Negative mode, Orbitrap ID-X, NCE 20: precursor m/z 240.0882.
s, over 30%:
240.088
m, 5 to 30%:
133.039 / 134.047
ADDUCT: [M-H]-
CANDIDATE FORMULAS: C7H11F4N5 (+1.7 ppm), C9H17F2NO2S (+2.8 ppm), C8H16FNO6 (-2.9 ppm), C12H11N5O (-3.7 ppm); 6 CHNOPSFCl formulas within 5 ppm
FORMULA: C12H11N5O
DIAGNOSTIC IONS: 134.047 = deprotonated adenine
SMILES: Oc1cccc(CNc2ncnc3nc[nH]c23)c1
NAME: 3-[(9H-purin-6-ylamino)methyl]phenol
